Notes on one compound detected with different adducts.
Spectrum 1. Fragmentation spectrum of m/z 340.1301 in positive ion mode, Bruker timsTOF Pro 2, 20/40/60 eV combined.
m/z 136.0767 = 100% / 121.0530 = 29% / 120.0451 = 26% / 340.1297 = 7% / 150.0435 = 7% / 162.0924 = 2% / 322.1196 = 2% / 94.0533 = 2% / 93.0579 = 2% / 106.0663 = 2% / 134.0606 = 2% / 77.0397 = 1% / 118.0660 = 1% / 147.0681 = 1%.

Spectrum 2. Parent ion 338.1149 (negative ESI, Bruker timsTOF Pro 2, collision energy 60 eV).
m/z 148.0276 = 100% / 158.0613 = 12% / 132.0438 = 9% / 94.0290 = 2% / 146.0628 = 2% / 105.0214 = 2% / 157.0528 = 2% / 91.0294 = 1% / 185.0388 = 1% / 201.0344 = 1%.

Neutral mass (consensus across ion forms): 339.1228 from 340.1301 as [M+H]+; 339.1222 from 338.1149 as [M-H]-
formula	C18H17N3O4
fragments	from the [M-H]- precursor, 158.0613 C10H8NO-, 148.0276 C7H4N2O2-, 132.0438 C8H6NO-
smiles	COc1ccccc1N1CCC(Nc2ccc3oc(=O)[nH]c3c2)C1=O
